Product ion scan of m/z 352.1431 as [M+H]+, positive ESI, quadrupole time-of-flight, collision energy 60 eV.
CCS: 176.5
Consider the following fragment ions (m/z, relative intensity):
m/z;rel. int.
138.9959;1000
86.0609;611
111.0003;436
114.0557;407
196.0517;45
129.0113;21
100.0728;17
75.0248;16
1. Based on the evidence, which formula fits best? C17H22ClN3O3
2. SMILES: CC(=O)N(C)CC(=O)N1CCCN(C(=O)c2ccc(Cl)cc2)CC1
